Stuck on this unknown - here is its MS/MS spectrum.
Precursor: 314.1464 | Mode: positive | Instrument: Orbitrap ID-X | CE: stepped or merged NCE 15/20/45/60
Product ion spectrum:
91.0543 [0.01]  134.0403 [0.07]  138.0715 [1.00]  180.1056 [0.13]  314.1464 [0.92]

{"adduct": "[M+H]+", "formula": "C18H17F2N3", "name": "3-fluoro-4-{[4-(2-fluorophenyl)piperazin-1-yl]methyl}benzonitrile", "smiles": "N1(c2ccccc2F)CCN(Cc2ccc(C#N)cc2F)CC1"}
